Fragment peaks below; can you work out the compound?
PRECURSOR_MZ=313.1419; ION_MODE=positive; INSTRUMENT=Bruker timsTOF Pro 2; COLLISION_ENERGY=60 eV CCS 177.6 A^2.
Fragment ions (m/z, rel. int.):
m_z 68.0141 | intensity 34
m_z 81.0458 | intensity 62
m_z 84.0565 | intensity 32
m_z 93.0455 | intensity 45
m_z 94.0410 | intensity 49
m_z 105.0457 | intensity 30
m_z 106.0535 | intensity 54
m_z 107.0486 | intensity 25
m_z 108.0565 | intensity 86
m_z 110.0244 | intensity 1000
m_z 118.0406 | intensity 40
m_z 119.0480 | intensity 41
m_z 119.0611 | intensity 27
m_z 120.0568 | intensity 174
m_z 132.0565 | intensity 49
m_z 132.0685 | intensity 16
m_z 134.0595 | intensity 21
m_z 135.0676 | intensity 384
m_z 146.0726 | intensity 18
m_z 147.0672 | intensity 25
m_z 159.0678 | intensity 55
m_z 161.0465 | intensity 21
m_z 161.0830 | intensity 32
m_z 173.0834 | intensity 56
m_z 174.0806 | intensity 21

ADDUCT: [M+H]+
NEUTRAL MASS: 312.1335
PRECURSOR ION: C15H17N6O2+
FORMULA: C15H16N6O2
RDBE: 11
SMILES: Cc1ocnc1C(=O)N1CCC(Nc2ccc3nccn3n2)C1
